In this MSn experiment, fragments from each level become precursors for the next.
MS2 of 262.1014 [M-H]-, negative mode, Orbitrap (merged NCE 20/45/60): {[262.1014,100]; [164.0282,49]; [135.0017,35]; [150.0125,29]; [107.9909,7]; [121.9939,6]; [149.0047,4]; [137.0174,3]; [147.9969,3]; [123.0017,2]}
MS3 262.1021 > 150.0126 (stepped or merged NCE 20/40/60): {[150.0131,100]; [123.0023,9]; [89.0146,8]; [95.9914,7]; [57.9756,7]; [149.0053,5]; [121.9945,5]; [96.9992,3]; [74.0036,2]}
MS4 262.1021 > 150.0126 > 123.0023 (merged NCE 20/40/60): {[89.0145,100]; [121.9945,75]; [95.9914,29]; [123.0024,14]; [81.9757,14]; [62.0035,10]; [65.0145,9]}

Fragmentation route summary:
C13H16N3OS- -(C7H12O)-> C6H4N3S- -(CHN)-> C5H3N2S-
Formula: C13H17N3OS
Smiles: OC1(CNc2ncnc3sccc23)CCCCC1
